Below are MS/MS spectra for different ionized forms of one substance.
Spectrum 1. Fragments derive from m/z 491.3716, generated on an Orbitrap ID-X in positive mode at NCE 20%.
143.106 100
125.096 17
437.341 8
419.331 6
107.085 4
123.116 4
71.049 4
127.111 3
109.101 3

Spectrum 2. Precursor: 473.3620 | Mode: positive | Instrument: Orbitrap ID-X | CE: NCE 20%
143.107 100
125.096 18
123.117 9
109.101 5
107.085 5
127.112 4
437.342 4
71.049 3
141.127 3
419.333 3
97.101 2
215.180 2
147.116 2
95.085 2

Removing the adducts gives 490.3643 from 491.3716 as [M+H]+; 490.3653 from 473.3620 as [M+H-H2O]+.
{"formula": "C30H50O5", "fragments": "from the [M+H]+ precursor, 437.341 C30H45O2+, 419.331 C30H43O+, 143.106 C8H15O2+, 125.096 C8H13O+, 107.085 C8H11+", "name": "Cycloastragenol", "smiles": "OC(C)(C)C1CCC(C)(C2C(O)CC3(C)C4CC(O)C5C(C)(C)C(O)CCC56CC46CCC23C)O1"}
